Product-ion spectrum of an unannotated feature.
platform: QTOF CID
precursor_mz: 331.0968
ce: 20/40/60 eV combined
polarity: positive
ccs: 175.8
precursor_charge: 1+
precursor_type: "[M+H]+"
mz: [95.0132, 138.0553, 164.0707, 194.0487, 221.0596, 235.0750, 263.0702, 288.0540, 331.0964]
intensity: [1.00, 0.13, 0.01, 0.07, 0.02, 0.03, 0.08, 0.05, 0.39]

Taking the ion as [M+H]+, the neutral mass is 331.0968 - 1.0073 = 330.0895 Da.
Searched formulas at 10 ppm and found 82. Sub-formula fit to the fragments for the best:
C14H14N6O2S -1.1 ppm, 100%
C9H15ClN10S +1.5 ppm, 100%
C16H15ClN4O2 +3.5 ppm, 100%
Explained-intensity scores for C16H15ClN4O2 and C14H14N6O2S are indistinguishable; the molecular formula is C16H15ClN4O2 (+3.5 ppm, RDBE 11).
Top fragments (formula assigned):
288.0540 C14H11ClN3O2+, loss of C2H5N
263.0702 C12H12ClN4O+, loss of C4H4O
194.0487 C9H9ClN3+, loss of C7H7NO2
138.0553 C7H8NO2+, loss of C9H8ClN3
95.0132 C5H3O2+, loss of C11H13ClN4
Pieces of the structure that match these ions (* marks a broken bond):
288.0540 *c1c(Cl)cnc(N2CCN(C(=O)c3ccco3)CC2)c1*
263.0702 *C(=O)N1CCN(c2ncc(Cl)c(C)c2C#N)CC1
95.0132 *C(=O)c1ccco1
The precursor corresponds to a C16H15ClN4O2 species with structure N1(C(=O)c2ccco2)CCN(c2ncc(Cl)c(C)c2C#N)CC1.
